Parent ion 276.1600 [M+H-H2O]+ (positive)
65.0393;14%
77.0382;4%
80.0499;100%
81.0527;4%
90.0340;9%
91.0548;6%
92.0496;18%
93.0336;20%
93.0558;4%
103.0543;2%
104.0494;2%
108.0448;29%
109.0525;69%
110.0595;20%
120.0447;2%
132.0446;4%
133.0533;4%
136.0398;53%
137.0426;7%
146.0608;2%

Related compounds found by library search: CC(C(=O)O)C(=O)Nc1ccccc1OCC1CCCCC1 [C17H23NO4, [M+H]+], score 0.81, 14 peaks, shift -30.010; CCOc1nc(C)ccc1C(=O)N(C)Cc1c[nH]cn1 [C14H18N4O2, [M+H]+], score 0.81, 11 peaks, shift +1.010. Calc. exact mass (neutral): 293.1627. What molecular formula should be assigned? C16H23NO4. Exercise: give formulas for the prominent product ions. 136.0398 C7H6NO2+, 109.0525 C6H7NO+, 108.0448 C6H6NO+, 93.0336 C6H5O+, 92.0496 C6H6N+, 90.0340 C6H4N+, 80.0499 C5H6N+, 65.0393 C5H5+. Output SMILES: CCOc1ccccc1NC(=O)CC(CC)(CC)C(=O)O. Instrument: Bruker timsTOF Pro 2. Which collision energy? 60 eV. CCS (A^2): 158.9.
